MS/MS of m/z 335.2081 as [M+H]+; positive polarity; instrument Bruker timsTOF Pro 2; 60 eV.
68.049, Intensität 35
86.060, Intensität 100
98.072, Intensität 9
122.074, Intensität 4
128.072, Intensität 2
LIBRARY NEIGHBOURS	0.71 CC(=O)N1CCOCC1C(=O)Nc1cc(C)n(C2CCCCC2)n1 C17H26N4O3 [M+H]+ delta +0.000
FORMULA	C17H26N4O3
FRAGMENTS	98.072 C4H8N3+; 86.060 C4H8NO+; 68.049 C4H6N+
SMILES	CC(=O)N1CC(O)CC1C(=O)Nc1cc(C)n(C2CCCCC2)n1
